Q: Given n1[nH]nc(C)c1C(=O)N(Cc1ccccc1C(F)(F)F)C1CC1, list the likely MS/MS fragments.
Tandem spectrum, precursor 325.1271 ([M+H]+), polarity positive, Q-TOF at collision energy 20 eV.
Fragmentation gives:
96.0814 <12> / 110.0354 <26> C4H4N3O+ / 138.0799 <27> / 159.0425 <100> C8H6F3+ / 214.0851 <19> C11H11F3N+ / 216.1000 <96> C11H13F3N+ / 228.0639 <18> C11H9F3NO+ / 325.1285 <14> C15H16F3N4O+
